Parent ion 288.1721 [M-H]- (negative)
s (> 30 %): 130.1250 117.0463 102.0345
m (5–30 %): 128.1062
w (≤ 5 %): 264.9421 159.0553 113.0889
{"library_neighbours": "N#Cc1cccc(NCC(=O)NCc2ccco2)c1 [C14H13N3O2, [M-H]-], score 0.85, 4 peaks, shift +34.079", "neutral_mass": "289.1790", "formula": "C16H23N3O2", "precursor_ion": "C16H22N3O2-", "fragments": "130.1250 C7H16NO-; 117.0463 C7H5N2-; 102.0345 C7H4N-", "smiles": "CCCCC(C)(CO)NC(=O)CNc1ccc(C#N)cc1", "name": "2-[(4-cyanophenyl)amino]-N-(1-hydroxy-2-methylhexan-2-yl)acetamide", "instrument": "Bruker timsTOF Pro 2", "collision_energy": "40 eV", "ccs": "178.4"}
